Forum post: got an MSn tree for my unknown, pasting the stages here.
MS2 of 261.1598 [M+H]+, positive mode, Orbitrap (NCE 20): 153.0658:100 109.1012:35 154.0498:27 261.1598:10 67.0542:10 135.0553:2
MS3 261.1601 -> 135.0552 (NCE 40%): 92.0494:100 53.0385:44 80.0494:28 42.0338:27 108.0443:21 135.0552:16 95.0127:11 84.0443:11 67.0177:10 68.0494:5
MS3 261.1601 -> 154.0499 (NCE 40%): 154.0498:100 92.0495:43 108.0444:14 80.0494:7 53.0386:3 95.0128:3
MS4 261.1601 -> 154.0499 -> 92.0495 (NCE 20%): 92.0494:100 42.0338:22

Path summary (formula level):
C15H21N2O2+ -(C8H14O)-> C7H7N2O+
Provide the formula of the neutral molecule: C15H20N2O2. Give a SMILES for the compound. C(=O)(NC1CCCC2(CC2)C1)c1cn(C)ccc1=O.
